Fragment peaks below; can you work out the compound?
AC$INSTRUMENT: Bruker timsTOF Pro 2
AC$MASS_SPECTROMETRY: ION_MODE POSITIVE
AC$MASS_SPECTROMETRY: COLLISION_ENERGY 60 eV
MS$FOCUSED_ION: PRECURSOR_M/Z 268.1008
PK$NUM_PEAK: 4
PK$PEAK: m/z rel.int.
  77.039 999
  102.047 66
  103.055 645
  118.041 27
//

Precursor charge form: [M+H]+
Exact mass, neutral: 267.0929
Best-matching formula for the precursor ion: C13H18NO3S+
Which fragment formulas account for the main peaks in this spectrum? 103.055 C8H7+, 102.047 C8H6+, 77.039 C6H5+
The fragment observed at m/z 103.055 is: C8H7+
How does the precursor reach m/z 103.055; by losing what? C5H11NO3S
Which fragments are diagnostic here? 77.039 = phenyl
Formula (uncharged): C13H17NO3S
Unsaturation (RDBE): 6
Key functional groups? sulfone, methoxy, secondary amine, benzene ring
SMILES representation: COC1CC(NC2CS(=O)(=O)c3ccccc32)C1
